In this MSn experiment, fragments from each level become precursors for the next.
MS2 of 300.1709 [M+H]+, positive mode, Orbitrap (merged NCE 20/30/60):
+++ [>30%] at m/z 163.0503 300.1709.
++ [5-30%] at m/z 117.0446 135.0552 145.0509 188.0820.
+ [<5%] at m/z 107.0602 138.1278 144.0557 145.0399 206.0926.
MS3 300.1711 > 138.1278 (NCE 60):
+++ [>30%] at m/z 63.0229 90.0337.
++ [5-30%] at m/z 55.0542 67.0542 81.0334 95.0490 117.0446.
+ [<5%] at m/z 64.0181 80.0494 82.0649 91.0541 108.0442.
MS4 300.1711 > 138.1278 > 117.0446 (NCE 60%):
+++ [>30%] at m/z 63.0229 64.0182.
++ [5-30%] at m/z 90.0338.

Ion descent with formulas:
C17H22N3O2+ -(C8H6N2O2)-> C9H16N+
What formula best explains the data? C17H21N3O2. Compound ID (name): 10-(1H-1,3-benzodiazole-4-carbonyl)-7-oxa-10-azaspiro[4.6]undecane. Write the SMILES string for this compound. O=C(c1cccc2[nH]cnc12)N1CCOCC2(CCCC2)C1.
